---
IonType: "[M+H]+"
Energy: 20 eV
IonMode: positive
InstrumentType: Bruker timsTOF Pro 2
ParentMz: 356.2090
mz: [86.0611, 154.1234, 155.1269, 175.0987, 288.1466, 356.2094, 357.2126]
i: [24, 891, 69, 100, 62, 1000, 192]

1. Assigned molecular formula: C19H25N5O2
2. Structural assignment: O=C(Nc1ccn(Cc2ccncc2)n1)C1COCCN1C1CCCC1
